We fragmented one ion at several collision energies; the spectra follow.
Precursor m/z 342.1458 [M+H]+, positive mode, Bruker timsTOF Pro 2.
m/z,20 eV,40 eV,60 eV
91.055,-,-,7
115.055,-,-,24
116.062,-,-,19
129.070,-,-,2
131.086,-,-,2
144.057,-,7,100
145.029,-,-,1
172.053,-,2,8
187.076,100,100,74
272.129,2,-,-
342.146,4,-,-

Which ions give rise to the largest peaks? 187.076 C12H11O2+; 116.062 C9H8+; 115.055 C9H7+
What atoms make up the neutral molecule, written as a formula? C18H19N3O4
Annotated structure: CC(C)c1ccc2occ(C(=O)N3CCOCC3c3ncon3)c2c1
